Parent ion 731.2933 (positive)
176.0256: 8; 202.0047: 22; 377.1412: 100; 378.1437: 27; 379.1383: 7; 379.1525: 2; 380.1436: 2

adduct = [2M+Na]+
formula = C19H22N4OS
groups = urea, benzene ring, imidazole, thiazole
smiles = CC1(C)CCC(NC(=O)NCc2cn3ccsc3n2)c2ccccc21
instrument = Bruker timsTOF Pro 2
collision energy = 60 eV
ccs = 266.7
